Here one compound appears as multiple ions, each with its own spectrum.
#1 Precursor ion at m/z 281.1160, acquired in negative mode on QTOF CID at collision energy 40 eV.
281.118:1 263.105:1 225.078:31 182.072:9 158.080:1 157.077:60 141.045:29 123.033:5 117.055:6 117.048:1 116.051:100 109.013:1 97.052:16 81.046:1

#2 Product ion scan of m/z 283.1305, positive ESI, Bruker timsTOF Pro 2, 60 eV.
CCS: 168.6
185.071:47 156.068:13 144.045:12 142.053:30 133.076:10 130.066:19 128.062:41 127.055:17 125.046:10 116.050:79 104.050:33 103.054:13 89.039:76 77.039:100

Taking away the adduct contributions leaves 282.1233 from 281.1160 as [M-H]-; 282.1232 from 283.1305 as [M+H]+.
Formula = C14H14N6O
Fragments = from the [M+H]+ precursor, 185.071 C11H9N2O+, 156.068 C10H8N2+, 142.053 C9H6N2+, 125.046 C4H5N4O+, 77.039 C6H5+
Smiles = Cc1nn(-c2ccccc2)cc1C(=O)Nc1nncn1C
Name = 3-methyl-N-(4-methyl-4H-1,2,4-triazol-3-yl)-1-phenyl-1H-pyrazole-4-carboxamide
